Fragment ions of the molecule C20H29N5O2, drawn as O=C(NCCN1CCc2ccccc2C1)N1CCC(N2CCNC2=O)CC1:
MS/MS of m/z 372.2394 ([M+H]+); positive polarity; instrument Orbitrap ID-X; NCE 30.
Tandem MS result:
99.0553 / 24, 119.0858 / 21, 170.1289 / 854, 203.1179 / 1000, 239.1503 / 125
